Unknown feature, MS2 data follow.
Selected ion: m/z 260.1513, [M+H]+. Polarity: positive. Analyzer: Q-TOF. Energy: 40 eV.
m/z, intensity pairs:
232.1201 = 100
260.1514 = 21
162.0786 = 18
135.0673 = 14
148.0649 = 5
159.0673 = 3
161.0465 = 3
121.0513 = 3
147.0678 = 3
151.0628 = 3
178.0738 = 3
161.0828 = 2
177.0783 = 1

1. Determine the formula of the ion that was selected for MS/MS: C13H18N5O+
2. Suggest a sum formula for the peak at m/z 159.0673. C8H7N4+
3. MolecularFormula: C13H17N5O
4. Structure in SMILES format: c1nc(N2CCOC(C3CCC3)C2)c2cn[nH]c2n1
